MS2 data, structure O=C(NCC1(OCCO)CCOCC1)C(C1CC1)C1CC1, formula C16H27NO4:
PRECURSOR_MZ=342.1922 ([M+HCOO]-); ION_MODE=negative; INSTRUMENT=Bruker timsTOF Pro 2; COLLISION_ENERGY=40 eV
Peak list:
peak_mz I(rel)
138.0915 0.95
204.1395 1.00
206.1537 0.14
216.1339 0.10
216.1408 0.18
234.1503 0.84
252.1593 0.12
296.1883 0.03
